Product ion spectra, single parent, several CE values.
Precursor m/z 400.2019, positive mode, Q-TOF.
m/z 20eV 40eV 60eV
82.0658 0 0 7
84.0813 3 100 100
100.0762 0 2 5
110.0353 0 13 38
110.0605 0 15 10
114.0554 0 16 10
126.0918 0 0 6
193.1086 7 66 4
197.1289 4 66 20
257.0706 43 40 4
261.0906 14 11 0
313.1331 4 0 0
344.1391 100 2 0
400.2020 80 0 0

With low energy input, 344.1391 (C13H22N5O4S+) is the prominent product ion; with high energy input, 84.0813 (C5H10N+) is.
Q: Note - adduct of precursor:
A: [M+H]+
Q: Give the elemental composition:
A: C17H29N5O4S
Q: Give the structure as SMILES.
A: CC(C)(C)n1cc(NC(=O)N2CCCC(S(=O)(=O)N3CCOCC3)C2)cn1
